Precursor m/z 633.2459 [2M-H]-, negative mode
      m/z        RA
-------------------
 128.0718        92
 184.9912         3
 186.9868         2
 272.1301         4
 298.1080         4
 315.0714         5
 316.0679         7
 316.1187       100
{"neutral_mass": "317.1263", "formula": "C17H19NO5", "precursor_ion": "C34H37N2O10-", "smiles": "COc1ccc2c(CC(=O)N3CCCCC3C(=O)O)coc2c1", "instrument": "Bruker timsTOF Pro 2", "collision_energy": "40 eV", "ccs": "239.3"}
